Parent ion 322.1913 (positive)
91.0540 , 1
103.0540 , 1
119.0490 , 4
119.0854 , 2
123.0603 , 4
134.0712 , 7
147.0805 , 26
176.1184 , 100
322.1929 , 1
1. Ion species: [M+H]+
2. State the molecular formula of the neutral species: C20H23N3O
3. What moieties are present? phenol; benzene ring; imidazole
4. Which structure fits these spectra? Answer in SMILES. C=CCc1cccc(CNc2nc3ccccc3n2CCC)c1O
5. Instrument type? Orbitrap ID-X
6. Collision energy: 45% (normalized)
